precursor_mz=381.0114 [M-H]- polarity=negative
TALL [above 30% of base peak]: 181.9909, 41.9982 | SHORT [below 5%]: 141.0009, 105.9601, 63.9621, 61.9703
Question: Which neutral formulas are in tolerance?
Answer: C14H14ClF2O6P (+0.6 ppm), C16H12ClFN2O4S (-0.9 ppm), C13H15FO8S2 (-1.5 ppm), C10H16ClN6O2PS2 (-4.1 ppm); 108 CHNOPSFCl formulas within 5 ppm
Question: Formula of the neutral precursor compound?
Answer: C16H12ClFN2O4S
Question: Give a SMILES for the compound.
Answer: CC(C(=O)Nc1ccc(F)c(Cl)c1)N1C(=O)c2ccccc2S1(=O)=O
Question: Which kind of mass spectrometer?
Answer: Orbitrap ID-X, MSn scans merged into one pseudo-MS2
Question: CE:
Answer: NCE 15/20/40/60 merged
